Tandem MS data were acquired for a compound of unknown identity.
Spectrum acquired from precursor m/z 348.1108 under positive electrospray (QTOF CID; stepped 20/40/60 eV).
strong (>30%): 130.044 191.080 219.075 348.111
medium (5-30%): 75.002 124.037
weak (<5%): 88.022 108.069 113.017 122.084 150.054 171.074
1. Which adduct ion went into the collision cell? [M+H]+
2. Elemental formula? C13H16F3N5OS
3. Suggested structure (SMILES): CCc1nnc(NC(=O)Cc2c(C)nn(CC(F)(F)F)c2C)s1
